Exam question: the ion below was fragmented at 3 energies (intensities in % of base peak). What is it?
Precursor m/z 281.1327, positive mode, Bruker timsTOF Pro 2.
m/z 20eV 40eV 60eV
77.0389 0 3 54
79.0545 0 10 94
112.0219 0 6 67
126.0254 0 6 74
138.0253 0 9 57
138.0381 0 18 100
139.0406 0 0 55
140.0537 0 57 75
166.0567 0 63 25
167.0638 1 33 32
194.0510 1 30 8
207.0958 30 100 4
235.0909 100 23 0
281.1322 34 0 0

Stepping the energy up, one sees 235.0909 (C12H15N2OS+) lose its lead to 138.0381 (C7H8NS+).
1. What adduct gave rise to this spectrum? [M+H]+
2. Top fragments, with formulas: 235.0909 C12H15N2OS+, 207.0958 C11H15N2S+, 194.0510 C9H10N2OS+, 167.0638 C8H11N2S+, 166.0567 C8H10N2S+, 140.0537 C7H10NS+, 138.0381 C7H8NS+, 138.0253 C6H6N2S+
3. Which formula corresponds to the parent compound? C14H20N2O2S
4. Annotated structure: C=CCN(C(=O)COCC)c1nc2c(s1)CCCC2
